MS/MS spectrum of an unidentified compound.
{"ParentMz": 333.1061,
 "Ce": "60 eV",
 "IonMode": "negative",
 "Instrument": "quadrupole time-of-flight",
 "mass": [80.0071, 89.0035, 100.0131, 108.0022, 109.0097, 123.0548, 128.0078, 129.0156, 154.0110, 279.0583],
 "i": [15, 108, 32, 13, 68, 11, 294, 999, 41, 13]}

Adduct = [M-H]-
Formula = C17H16F2N2O3
Smiles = O=C(NCc1ccnc(OC2CCC2)c1)c1cc(F)c(O)c(F)c1
Name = N-[(2-cyclobutoxypyridin-4-yl)methyl]-3,5-difluoro-4-hydroxybenzamide
